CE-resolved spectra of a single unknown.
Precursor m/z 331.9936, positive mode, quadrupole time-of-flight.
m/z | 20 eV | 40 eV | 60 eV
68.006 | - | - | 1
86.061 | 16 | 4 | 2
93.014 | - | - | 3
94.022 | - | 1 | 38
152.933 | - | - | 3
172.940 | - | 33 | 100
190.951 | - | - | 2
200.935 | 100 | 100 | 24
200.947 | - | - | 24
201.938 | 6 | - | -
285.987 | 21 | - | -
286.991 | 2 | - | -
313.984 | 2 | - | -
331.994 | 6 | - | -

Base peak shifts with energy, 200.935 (C7H3BrFO+) first, then 172.940 (C6H3BrF+) at the top of the ramp.
Adduct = [M+H]+
Fragments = 285.987 C11H10BrFNO2+; 200.935 C7H3BrFO+; 172.940 C6H3BrF+; 94.022 C6H3F+; 86.061 C4H8NO+
Formula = C12H11BrFNO4
Smiles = C1OCCN(C(=O)c2ccc(Br)c(F)c2)C1C(=O)O
